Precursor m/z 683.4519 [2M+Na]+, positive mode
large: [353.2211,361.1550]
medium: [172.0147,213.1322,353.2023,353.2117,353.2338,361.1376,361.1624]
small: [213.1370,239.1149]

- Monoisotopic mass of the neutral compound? 330.2307
- Chemical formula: C20H30N2O2
- Rings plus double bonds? 7
- Structure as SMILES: C1COCCC1(CNC(=O)N1CCCC(C)CC1)c1ccccc1
- Name: 4-methyl-N-[(4-phenyloxan-4-yl)methyl]azepane-1-carboxamide
- Which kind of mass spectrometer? Bruker timsTOF Pro 2
- CE: 40 eV
- Collision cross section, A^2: 267.3
